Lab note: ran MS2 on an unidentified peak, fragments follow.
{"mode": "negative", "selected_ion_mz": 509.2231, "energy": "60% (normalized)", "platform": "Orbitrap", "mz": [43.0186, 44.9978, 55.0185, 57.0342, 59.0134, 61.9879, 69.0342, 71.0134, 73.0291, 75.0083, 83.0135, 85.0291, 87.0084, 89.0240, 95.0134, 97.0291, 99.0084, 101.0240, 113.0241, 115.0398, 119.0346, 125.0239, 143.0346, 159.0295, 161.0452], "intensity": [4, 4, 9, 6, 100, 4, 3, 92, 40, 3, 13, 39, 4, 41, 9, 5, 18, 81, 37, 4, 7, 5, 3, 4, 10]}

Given [M+HCOO]-, one obtains M = 509.2231 - 44.9982 = 464.2249 Da.
Exam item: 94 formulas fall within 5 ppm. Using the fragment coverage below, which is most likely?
C20H31F3N4O5 +0.5 ppm, 100%
C18H28N10O5 +1.0 ppm, 100%
C21H36O11 -1.9 ppm, 99%
Equal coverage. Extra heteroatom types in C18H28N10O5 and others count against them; C21H36O11 stands (-1.9 ppm, RDBE 4).
Interpretation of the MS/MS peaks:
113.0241 C5H5O3-, loss of C17H32O10; hexuronic-acid or hexose ring fragment
101.0240 C4H5O3-, loss of C18H32O10
89.0240 C3H5O3-, loss of C19H32O10
85.0291 C4H5O2-, loss of C18H32O11
73.0291 C3H5O2-, loss of C19H32O11
71.0134 C3H3O2-, loss of C19H34O11
59.0134 C2H3O2-, loss of C20H34O11; acetate or sugar cross-ring ion
Which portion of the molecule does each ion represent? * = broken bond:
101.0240 *C1OCC(*)(O)C1O
73.0291 *CC(*)(O)CO
71.0134 *CC(*)(O)CO
Name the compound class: Organooxygen compounds / Carbohydrates and carbohydrate conjugates
Formula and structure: C21H36O11; CC12CCC(C(OC3OC(COC4OCC(O)(CO)C4O)C(O)C(O)C3O)C1)C(C)(C)O2
